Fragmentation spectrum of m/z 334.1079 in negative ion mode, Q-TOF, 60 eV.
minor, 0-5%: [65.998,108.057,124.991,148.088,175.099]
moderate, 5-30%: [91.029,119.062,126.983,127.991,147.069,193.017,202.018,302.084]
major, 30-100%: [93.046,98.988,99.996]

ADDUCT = [M-H]-
CANDIDATE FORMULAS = C8H17F4N7OS (+0.1 ppm), C15H18ClN5O2 (+0.8 ppm), C15H23ClFNO2S (+8.9 ppm), C14H23FNO3PS (+9.4 ppm); 68 CHNOPSFCl formulas within 10 ppm
FORMULA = C15H18ClN5O2
SMILES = COC1CC(c2nnc3n2CCC3)N(C(=O)c2cc(Cl)c[nH]2)C1
